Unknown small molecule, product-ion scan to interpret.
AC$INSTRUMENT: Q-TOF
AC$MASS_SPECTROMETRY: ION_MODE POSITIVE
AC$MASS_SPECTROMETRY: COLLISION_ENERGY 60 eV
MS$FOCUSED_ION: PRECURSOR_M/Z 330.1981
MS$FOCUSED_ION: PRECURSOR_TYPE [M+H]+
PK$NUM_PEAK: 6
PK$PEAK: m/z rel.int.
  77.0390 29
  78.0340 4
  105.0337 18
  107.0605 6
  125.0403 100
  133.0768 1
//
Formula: C19H24FN3O
Smiles: c1cccc(N2CCC(NCc3ccc(OCC)c(F)c3)CC2)n1
